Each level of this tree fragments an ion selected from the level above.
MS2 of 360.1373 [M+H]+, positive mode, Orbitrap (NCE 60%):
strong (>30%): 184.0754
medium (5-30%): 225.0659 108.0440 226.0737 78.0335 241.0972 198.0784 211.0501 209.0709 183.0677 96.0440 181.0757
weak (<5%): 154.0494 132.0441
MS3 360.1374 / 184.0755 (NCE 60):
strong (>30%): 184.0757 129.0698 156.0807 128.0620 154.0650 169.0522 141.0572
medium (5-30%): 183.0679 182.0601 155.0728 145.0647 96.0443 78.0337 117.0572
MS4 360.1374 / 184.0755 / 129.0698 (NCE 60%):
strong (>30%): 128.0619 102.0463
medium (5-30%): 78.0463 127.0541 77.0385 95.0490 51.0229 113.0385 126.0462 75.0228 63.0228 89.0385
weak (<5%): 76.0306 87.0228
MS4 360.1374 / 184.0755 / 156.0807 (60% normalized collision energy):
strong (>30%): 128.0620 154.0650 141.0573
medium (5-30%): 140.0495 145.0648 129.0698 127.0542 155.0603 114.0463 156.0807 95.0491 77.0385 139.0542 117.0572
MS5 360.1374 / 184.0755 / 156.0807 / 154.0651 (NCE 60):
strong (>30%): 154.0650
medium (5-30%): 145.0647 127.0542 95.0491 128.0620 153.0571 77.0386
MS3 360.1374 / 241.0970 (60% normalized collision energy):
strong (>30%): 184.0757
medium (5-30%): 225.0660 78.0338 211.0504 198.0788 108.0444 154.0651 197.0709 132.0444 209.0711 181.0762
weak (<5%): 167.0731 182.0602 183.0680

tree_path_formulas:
C18H22N3O3S+, minus C4H9NOS gives C14H13N2O2+
{"formula": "C18H21N3O3S", "smiles": "COc1cccnc1C(=O)Nc1cccc(CN=S2(=O)CCCC2)c1"}
